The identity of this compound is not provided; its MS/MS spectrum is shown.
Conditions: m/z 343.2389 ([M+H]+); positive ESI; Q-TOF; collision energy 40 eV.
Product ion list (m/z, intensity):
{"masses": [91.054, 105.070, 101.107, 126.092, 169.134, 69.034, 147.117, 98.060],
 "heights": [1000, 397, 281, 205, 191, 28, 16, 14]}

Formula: C21H30N2O2
Smiles: CC(C)C(Cc1ccccc1)C(=O)N1CCCN(C(=O)C2CC2)CC1
